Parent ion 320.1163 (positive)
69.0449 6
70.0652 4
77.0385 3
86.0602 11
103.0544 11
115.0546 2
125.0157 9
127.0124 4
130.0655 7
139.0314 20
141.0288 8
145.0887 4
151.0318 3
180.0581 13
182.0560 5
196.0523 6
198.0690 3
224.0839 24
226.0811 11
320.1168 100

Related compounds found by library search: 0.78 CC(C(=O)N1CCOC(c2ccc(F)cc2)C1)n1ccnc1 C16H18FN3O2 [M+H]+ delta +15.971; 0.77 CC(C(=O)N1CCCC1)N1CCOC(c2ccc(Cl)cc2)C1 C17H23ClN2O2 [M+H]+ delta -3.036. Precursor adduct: [M+H]+. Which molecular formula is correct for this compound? C16H18ClN3O2. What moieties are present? amide, benzene ring, morpholine, imidazole, aryl chloride. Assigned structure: c1cc(C2CN(C(=O)C(C)n3ccnc3)CCO2)ccc1Cl. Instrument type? Bruker timsTOF Pro 2. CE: 20/40/60 eV combined. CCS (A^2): 171.2.
